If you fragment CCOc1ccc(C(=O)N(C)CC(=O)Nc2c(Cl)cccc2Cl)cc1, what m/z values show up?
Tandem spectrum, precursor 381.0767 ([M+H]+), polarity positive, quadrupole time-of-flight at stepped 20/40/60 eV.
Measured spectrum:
121.029: 100, 140.033: 4, 187.141: 10, 225.087: 14, 284.093: 13
CCS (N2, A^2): 272.1
